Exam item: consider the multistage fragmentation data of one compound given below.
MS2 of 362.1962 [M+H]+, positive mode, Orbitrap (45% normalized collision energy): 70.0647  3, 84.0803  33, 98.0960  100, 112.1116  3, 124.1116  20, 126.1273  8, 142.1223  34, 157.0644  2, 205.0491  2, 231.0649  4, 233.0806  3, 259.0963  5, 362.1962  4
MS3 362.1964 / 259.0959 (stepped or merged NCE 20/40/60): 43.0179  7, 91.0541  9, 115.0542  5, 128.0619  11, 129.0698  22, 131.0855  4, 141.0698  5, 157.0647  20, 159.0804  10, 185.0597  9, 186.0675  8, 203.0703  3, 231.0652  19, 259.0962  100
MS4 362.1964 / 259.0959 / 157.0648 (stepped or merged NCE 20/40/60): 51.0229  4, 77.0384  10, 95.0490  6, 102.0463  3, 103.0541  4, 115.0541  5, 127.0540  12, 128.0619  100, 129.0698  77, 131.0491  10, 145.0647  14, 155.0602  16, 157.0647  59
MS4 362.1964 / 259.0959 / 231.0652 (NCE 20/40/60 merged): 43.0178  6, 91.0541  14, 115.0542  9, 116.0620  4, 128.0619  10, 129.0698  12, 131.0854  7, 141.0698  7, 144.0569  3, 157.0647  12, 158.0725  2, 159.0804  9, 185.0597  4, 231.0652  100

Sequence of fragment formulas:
C20H28NO5+, minus C5H13NO gives C15H15O4+, minus C4H6O3 gives C11H9O+
C20H28NO5+, minus C5H13NO gives C15H15O4+, minus C2H4 gives C13H11O4+
{"formula": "C20H27NO5", "smiles": "CCOC(=O)c1oc2cccc(OCC(O)CN3CCCCC3)c2c1C"}
